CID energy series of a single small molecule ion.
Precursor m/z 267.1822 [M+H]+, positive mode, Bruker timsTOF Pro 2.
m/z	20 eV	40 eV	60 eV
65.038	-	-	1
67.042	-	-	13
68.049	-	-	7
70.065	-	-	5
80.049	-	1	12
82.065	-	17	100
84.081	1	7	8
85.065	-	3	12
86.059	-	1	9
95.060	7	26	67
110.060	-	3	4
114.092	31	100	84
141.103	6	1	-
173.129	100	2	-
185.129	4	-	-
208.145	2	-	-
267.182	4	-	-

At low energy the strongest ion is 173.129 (C8H17N2O2+), but at high energy 82.065 (C5H8N+) outgrows it.
Give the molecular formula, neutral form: C13H22N4O2. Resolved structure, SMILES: CNC(=O)C1(COC)CCCN1Cc1nc(C)c[nH]1.
